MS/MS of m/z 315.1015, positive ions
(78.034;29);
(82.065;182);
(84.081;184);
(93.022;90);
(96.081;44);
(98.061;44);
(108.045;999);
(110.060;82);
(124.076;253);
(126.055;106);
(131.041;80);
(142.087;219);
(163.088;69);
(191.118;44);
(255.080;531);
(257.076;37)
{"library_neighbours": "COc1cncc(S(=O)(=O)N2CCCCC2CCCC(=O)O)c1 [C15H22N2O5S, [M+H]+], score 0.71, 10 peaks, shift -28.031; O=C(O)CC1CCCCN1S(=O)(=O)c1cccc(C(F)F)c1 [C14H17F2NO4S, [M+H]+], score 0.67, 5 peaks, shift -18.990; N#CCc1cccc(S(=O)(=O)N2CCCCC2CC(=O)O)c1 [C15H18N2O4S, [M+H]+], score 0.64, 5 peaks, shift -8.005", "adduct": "[M+H]+", "formula": "C13H18N2O5S", "fragments": "255.080 C11H15N2O3S+, 124.076 C7H10NO+, 108.045 C6H6NO+", "neutral_losses": "C2H4O2 (acetic acid) to 255.080", "groups": "carboxylic acid; methoxy; sulfonamide; pyridine; piperidine", "smiles": "COc1cncc(S(=O)(=O)N2CCCCC2CC(=O)O)c1", "name": "2-{1-[(5-methoxypyridin-3-yl)sulfonyl]piperidin-2-yl}acetic acid", "instrument": "Bruker timsTOF Pro 2", "collision_energy": "40 eV", "ccs": "167.1"}
